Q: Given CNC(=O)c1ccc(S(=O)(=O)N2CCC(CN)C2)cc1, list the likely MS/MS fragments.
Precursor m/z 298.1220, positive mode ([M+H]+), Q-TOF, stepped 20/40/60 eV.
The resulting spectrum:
>30% at m/z 103.018 [C7H3O+],134.061 [C8H8NO+],227.049 [C9H11N2O3S+],267.081 [C12H15N2O3S+],281.096 [C13H17N2O3S+],298.123 [C13H20N3O3S+].
5-30% at m/z 75.024 [C6H3+],82.065 [C5H8N+],106.066 [C7H8N+],198.023 [C8H8NO3S+],203.119.
<5% at m/z 74.015 [C6H2+],83.073 [C5H9N+],105.034 [C7H5O+].
